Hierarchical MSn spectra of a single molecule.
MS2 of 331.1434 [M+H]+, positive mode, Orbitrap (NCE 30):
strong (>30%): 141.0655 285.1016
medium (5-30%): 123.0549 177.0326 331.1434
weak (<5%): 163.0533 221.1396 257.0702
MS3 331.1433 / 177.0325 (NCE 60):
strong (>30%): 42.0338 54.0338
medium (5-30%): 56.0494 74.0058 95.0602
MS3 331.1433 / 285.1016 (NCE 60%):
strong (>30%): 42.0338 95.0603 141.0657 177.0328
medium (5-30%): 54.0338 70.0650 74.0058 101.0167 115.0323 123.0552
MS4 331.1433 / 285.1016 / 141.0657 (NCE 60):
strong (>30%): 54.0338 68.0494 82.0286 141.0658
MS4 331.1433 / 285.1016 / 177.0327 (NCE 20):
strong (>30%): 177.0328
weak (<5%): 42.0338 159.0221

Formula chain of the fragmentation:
C13H23N4O4S+, minus C8H14N2O gives C5H9N2O3S+
C13H23N4O4S+, minus C2H6O gives C11H17N4O3S+, minus C5H8N2OS gives C6H9N2O2+
C13H23N4O4S+, minus C2H6O gives C11H17N4O3S+, minus C6H8N2 gives C5H9N2O3S+
1. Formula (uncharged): C13H22N4O4S
2. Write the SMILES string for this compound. C1CN(C(=O)OCC)CCCN1S(=O)(=O)c1cn(C)c(C)n1
